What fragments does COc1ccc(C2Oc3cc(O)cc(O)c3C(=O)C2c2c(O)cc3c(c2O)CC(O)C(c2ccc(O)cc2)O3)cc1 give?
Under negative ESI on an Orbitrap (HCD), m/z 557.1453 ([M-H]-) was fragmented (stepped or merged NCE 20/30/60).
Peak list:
> 30 %	125.024 [C6H5O3-]; 431.111 [C25H19O7-]
5–30 %	57.034 [C3H5O-]; 253.050 [C15H9O4-]; 280.037 [C16H8O5-]; 281.044 [C16H9O5-]; 282.052 [C16H10O5-]; 297.075 [C17H13O5-]; 557.144 [C31H25O10-]
≤ 5 %	83.013; 107.050 [C7H7O-]; 135.045 [C8H7O2-]; 176.011 [C9H4O4-]; 202.998; 238.063 [C15H10O3-]; 254.057 [C15H10O4-]; 268.037 [C15H8O5-]; 295.060 [C17H11O5-]; 296.068 [C17H12O5-]; 387.121 [C24H19O5-]
